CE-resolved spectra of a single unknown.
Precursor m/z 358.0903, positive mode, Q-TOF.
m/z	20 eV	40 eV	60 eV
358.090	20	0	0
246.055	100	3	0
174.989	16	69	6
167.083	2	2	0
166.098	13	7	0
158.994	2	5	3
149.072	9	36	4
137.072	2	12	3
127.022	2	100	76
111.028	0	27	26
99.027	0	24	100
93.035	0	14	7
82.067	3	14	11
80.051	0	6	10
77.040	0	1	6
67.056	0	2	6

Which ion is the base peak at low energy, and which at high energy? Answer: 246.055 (C8H12N3O4S+) and 99.027 (C5H7S+), respectively.
Precursor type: [M+H]+. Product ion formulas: 246.055 C8H12N3O4S+, 174.989 C6H7O2S2+, 166.098 C8H12N3O+, 149.072 C8H9N2O+, 137.072 C7H9N2O+, 111.028 C6H7S+, 99.027 C5H7S+, 82.067 C5H8N+. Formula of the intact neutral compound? C14H19N3O4S2. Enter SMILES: Cc1noc(C2CCC(CNS(=O)(=O)c3cc(C)c(C)s3)O2)n1. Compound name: 4,5-dimethyl-N-{[(2R,5S)-5-(3-methyl-1,2,4-oxadiazol-5-yl)oxolan-2-yl]methyl}thiophene-2-sulfonamide.
